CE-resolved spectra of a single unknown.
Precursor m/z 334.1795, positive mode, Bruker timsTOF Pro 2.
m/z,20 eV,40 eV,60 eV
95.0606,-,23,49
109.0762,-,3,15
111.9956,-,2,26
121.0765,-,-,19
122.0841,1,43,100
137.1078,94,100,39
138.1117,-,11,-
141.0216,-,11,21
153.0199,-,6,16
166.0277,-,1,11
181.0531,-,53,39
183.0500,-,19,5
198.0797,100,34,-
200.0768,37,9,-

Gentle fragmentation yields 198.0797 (C9H13ClN3+) as the main ion, while stronger fragmentation makes 122.0841 (C7H10N2+) the main ion.
Adduct: [M+H]+
Formula: C17H24ClN5
Smiles: CC(C)(C)c1n[nH]cc1CNC1CCN(c2ncccc2Cl)C1
